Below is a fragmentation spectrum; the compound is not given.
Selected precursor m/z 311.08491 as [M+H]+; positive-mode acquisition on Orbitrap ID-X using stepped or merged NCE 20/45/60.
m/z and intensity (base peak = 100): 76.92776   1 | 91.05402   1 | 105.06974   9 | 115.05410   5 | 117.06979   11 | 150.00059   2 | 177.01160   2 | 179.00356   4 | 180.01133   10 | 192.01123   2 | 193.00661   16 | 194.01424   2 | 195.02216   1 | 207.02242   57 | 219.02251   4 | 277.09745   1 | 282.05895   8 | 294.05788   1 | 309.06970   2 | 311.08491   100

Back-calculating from [M+H]+, 311.08491 - 1.0073 yields a neutral mass of 310.0776 Da.
For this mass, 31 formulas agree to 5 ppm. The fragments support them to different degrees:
C11H13F3N2O5 -0.1 ppm, 95%
C17H14N2O2S +0.1 ppm, 99%
C9H16ClFN6OS -0.8 ppm, 93%
C14H15FN2O3S -3.6 ppm, 97%
Going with C17H14N2O2S here - most fragments fit it, +0.1 ppm off, RDBE 12.
Assign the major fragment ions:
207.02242 C9H7N2O2S+, loss of C8H8
193.00661 C8H5N2O2S+, loss of C9H10
180.01133 C8H6NO2S+, loss of C9H9N
117.06979 C9H9+, loss of C8H6N2O2S
105.06974 C8H9+, loss of C9H6N2O2S
Rough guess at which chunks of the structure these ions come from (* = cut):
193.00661 *N(*)c1nc2cc3c(cc2s1)OCO3
180.01133 *c1nc2cc3c(cc2s1)OCO3
117.06979 *CCc1ccccc1C*
Conclusion: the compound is c1ccc2c(c1)CN(c1nc3cc4c(cc3s1)OCO4)CC2, formula C17H14N2O2S.
